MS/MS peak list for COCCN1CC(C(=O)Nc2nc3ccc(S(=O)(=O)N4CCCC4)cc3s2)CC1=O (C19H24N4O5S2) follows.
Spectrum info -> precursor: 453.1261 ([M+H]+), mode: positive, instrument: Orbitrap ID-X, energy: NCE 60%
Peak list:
338.0635 3
296.0525 10
284.0524 67
232.0301 8
212.9789 3
165.0114 4
151.0319 3
150.0243 9
149.0164 4
138.0545 38
110.0596 54
88.0752 100
82.0647 13
70.0647 12
67.0538 14
67.0174 14
59.0488 36
58.0648 58
56.0492 54
55.0175 11
